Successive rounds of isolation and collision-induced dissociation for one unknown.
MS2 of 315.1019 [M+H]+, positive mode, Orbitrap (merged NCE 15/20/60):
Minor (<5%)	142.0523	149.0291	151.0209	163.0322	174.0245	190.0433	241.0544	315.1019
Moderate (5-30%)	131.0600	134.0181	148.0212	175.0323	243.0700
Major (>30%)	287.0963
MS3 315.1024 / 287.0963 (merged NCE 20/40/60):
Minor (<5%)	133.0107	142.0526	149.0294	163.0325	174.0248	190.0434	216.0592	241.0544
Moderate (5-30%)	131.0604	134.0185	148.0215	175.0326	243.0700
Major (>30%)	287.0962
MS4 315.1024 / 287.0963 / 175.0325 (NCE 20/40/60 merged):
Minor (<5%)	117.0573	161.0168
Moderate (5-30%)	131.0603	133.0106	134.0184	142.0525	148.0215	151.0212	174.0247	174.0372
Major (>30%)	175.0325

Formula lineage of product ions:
C14H15N6OS+, minus N2 gives C14H15N4OS+, minus C5H8N2O gives C9H7N2S+
1. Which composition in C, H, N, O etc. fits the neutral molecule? C14H14N6OS
2. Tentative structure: c1cc(-c2csc(N3CCOCC3)n2)cc(-n2cnnn2)c1
